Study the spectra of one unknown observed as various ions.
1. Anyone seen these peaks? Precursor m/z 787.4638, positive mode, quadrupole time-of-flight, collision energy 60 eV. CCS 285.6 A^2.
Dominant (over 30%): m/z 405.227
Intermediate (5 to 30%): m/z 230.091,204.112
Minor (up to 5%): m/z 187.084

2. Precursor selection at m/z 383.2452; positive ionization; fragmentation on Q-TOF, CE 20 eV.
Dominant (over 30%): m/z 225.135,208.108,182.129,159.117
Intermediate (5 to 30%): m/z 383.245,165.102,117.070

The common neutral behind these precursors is 382.2373 from 787.4638 as [2M+Na]+, 382.2379 from 383.2452 as [M+H]+.
Formula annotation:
C22H30N4O2
What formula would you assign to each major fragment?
from the [M+H]+ precursor, 225.135 C10H17N4O2+; 208.108 C10H14N3O2+; 182.129 C9H16N3O+; 165.102 C9H13N2O+; 159.117 C12H15+
Predicted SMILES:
CCc1n[nH]c(=O)c(CNC(=O)NC2c3ccccc3CCCC2C)c1CC
